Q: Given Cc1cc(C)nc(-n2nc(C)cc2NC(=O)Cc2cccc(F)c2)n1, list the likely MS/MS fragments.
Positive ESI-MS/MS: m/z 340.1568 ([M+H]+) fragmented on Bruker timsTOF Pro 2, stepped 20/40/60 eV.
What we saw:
83.0300 : 3%, 95.0613 : 4%, 96.0690 : 8%, 107.0613 : 4%, 109.0457 : 38%, 123.0800 : 20%,
125.0721 : 7%, 136.0884 : 5%, 163.0997 : 4%, 187.0986 : 4%, 204.1254 : 100%, 216.0939 : 31%,
322.1470 : 2%, 340.1574 : 97%
Ion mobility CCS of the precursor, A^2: 177.8
